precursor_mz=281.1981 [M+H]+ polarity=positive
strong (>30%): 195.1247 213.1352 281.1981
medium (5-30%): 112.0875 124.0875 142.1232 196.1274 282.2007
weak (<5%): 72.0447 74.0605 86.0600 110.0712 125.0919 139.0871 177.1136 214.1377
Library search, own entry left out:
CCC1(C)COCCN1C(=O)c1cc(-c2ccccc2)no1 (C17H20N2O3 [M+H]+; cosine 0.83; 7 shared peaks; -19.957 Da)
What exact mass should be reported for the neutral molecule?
280.1899
Which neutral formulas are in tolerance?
C14H24N4O2 (+3.2 ppm), C9H25ClN8 (+6.3 ppm), C9H22F2N8 (-9.7 ppm); 8 CHNOPSFCl formulas within 10 ppm
Elemental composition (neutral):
C14H24N4O2
Q: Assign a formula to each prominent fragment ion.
213.1352 C9H17N4O2+; 195.1247 C9H15N4O+; 124.0875 C6H10N3+
From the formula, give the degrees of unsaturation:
5
2D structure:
CCC1(C)COCCN1CC(=O)Nc1c(C)n[nH]c1C
Instrument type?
Bruker timsTOF Pro 2
Which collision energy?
20 eV
CCS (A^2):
166.8
